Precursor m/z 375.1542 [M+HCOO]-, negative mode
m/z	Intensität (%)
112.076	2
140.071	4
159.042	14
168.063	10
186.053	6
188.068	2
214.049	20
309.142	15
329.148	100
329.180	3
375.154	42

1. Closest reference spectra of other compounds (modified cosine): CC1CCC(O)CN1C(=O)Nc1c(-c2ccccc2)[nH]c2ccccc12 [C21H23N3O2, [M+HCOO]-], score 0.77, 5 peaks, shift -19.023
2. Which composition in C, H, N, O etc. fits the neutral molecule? C16H21F3N2O2
3. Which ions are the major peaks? 329.148 C16H20F3N2O2-; 309.142 C16H19F2N2O2-; 214.049 C10H7F3NO-; 186.053 C9H7F3N-; 168.063 C9H8F2N-; 159.042 C8H6F3-; 140.071 C7H10NO2-
4. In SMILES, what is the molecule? Cc1cc(C(F)(F)F)ccc1CNC(=O)NC1CCC(CO)C1
5. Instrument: Bruker timsTOF Pro 2
6. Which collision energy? 20/40/60 eV combined
7. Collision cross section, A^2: 188.1
